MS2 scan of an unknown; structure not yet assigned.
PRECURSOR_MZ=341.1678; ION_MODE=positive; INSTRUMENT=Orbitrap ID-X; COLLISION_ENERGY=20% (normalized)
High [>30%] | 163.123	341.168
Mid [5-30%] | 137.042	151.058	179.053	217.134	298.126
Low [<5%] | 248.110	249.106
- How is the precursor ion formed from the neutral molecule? [M+H]+
- Which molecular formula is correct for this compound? C20H24N2OS
- Predicted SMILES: Cc1ccc(SCCC(=O)N2CCN(c3ccccc3)CC2)cc1
